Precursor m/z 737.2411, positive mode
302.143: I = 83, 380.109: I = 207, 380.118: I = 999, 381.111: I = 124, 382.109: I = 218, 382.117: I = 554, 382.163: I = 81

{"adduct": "[2M+Na]+", "formula": "C16H24ClN3O2S", "instrument": "Bruker timsTOF Pro 2", "collision_energy": "20 eV", "ccs": "266.8"}
